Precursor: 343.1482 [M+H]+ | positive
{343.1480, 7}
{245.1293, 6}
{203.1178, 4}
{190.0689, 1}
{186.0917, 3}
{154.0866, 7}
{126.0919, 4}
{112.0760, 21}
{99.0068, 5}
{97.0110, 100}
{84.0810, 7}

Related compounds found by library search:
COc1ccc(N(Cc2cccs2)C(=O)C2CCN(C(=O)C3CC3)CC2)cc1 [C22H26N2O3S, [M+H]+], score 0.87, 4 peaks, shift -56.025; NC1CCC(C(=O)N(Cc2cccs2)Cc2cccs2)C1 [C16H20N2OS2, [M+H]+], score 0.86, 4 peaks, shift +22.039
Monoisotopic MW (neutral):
342.1402
Formulas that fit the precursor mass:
C19H22N2O2S (+2.1 ppm), C9H20F2N8O2S (+3.3 ppm), C21H23ClO2 (+6.6 ppm); 66 CHNOPSFCl formulas within 10 ppm
Formula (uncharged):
C19H22N2O2S
Fragment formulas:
112.0760 C6H10NO+; 97.0110 C5H5S+; 84.0810 C5H10N+
Diagnostic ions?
84.0810 = tetrahydropyridinium (piperidine type)
Structure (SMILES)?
c1(CN(C(=O)C2CCN(C(C)=O)CC2)c2ccccc2)ccsc1
Compound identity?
1-acetyl-N-phenyl-N-[(thiophen-3-yl)methyl]piperidine-4-carboxamide
MS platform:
Bruker timsTOF Pro 2
Collision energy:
stepped 20/40/60 eV
Collision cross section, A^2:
179.3
